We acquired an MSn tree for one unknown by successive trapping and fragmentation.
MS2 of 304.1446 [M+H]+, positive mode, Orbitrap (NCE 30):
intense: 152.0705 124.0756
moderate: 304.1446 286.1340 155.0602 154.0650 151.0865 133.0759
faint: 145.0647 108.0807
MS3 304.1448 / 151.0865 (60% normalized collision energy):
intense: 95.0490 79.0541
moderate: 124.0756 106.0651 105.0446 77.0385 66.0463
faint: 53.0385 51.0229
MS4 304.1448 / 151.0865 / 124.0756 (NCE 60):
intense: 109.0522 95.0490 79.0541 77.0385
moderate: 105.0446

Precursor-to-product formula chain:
C19H18N3O+, minus C11H7N gives C8H11N2O+, minus CHN gives C7H10NO+
What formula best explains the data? C19H17N3O
SMILES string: CCc1ccc(C(=O)NN=Cc2ccc3ccccc3c2)nc1
